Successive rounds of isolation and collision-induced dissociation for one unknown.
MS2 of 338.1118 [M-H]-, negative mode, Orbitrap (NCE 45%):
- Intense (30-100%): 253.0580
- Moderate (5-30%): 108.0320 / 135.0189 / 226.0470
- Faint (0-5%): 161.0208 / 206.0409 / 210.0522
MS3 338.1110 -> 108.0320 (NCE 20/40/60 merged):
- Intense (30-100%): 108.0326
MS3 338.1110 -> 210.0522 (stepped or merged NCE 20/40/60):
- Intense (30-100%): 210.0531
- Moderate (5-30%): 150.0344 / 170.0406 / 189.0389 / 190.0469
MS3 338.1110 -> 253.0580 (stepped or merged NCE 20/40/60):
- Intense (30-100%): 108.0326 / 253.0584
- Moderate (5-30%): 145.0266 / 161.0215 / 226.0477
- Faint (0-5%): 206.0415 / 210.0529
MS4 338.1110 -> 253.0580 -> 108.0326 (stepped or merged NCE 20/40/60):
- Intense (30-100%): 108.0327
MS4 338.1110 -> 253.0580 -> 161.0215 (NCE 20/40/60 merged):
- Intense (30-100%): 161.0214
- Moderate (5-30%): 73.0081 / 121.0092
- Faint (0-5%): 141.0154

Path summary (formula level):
C16H15F3N3O2- -(C11H11F3NO)-> C5H4N2O-
C16H15F3N3O2- -(C5H8N2O2)-> C11H7F3N-
Question: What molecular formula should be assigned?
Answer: C16H16F3N3O2
Question: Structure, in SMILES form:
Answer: CC(N)CC(=O)Nc1ccc(Oc2ccc(C(F)(F)F)cc2)nc1
